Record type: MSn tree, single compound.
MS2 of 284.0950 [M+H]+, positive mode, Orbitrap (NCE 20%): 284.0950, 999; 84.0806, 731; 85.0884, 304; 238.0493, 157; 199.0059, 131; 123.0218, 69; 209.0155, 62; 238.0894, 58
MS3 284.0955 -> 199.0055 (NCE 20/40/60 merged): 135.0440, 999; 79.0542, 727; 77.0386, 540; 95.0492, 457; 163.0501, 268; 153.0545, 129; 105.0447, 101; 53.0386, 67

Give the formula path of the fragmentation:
C13H18NO4S+ -(C5H11N)-> C8H7O4S+
Neutral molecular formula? C13H17NO4S
Which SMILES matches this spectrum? Cc1ccc(S(=O)(=O)N2CCCCC2)cc1C(=O)O
